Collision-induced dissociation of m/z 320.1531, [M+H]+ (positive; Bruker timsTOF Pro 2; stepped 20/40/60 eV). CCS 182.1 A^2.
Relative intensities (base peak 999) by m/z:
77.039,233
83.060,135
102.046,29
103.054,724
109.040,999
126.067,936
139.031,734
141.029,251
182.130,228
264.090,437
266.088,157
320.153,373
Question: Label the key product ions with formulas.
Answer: 264.090 C13H15ClN3O+, 182.130 C9H16N3O+, 139.031 C8H8Cl+, 126.067 C5H8N3O+, 109.040 C5H5N2O+, 103.054 C8H7+, 83.060 C4H7N2+, 77.039 C6H5+
Question: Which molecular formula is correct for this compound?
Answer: C17H22ClN3O
Question: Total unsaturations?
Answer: 8
Question: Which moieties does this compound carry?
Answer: amide; benzene ring; pyrazole; aryl chloride
Question: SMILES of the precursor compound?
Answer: Cc1c(C(=O)NC(C)c2cccc(Cl)c2)cnn1C(C)(C)C
